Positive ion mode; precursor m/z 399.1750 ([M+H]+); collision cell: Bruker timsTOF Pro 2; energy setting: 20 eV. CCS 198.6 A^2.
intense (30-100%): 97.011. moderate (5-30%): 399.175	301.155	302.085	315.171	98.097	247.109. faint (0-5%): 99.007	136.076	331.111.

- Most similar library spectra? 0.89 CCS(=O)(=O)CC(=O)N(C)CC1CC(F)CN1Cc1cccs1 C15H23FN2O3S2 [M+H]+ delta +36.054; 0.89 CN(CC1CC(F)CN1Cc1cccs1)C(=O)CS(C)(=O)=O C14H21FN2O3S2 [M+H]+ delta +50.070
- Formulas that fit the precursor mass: C30H22O (+1.7 ppm), C22H26N2O3S (+3.3 ppm), C18H35ClO3S2 (-9.8 ppm); 119 CHNOPSFCl formulas within 10 ppm
- Provide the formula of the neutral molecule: C22H26N2O3S
- What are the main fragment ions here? 302.085 C16H16NO3S+; 301.155 C17H21N2O3+; 97.011 C5H5S+
- Single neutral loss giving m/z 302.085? C6H11N
- Annotation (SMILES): COc1ccc(N(Cc2cccs2)C(=O)C2CC(=O)N(C3CCCC3)C2)cc1
